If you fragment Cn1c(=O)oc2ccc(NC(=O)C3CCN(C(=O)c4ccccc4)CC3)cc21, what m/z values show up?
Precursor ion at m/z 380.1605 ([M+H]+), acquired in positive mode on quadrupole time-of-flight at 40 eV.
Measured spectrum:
(77.039,17) [C6H5+] (105.034,100) [C7H5O+] (188.107,6) [C12H14NO+]
CCS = 199.7
